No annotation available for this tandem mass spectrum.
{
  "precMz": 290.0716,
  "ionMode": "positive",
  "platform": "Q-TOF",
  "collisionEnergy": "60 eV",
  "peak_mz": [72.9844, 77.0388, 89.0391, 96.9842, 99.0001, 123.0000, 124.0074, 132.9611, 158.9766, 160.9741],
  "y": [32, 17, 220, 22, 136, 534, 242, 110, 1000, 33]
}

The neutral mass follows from [M+H]+ as 290.0716 - 1.0073 = 289.0643 Da.
At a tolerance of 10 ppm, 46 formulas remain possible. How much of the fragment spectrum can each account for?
C13H17Cl2NO2 +2.4 ppm, 99%
C12H17ClNO3P +3.0 ppm, 99%
C11H13ClFN3O3 +4.8 ppm, 94%
Candidate C13H17Cl2NO2 preferred (+2.4 ppm, RDBE 5); candidates such as C12H17ClNO3P achieve the same coverage only with more heteroatom kinds.
Explained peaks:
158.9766 C7H5Cl2+, loss of C6H13NO2
124.0074 C7H5Cl+, loss of C6H13ClNO2
123.0000 C7H4Cl+, loss of C6H14ClNO2
89.0391 C7H5+, loss of C6H13Cl2NO2
Assign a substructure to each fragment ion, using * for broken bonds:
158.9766 *Cc1cc(Cl)cc(Cl)c1
The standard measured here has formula C13H17Cl2NO2 and structure OC1(CNCc2cc(Cl)cc(Cl)c2)CCOCC1.
